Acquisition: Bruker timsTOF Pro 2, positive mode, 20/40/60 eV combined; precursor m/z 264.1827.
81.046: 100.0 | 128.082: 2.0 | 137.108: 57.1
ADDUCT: [M+H]+
FORMULA: C13H21N5O
SMILES: CCCc1nnc(NCc2cnn(C(C)(C)C)c2)o1
